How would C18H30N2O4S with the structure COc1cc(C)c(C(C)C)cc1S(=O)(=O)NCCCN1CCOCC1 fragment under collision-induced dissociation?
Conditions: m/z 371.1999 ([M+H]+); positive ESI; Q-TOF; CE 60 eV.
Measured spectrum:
Product m/z: 105.0704, 100.0762, 133.0652, 91.0548, 121.0652, 77.0391, 133.1017, 93.0702, 79.0546, 103.0551, 128.1073, 136.0887, 151.1125, 179.1072, 119.0859, 148.0887, 117.0702, 118.0779, 109.0654, 131.0861
Relative: 999, 441, 322, 229, 178, 141, 127, 105, 85, 80, 67, 64, 63, 50, 46, 45, 43, 40, 38, 35
assignment: C8H9+, C5H10NO+, -, C7H7+, C8H9O+, C6H5+, C10H13+, C7H9+, C6H7+, C8H7+, C7H14NO+, -, C10H15O+, -, C9H11+, C10H12O+, C9H9+, C9H10+, C7H9O+, C10H11+
Ion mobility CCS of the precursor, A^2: 189.2
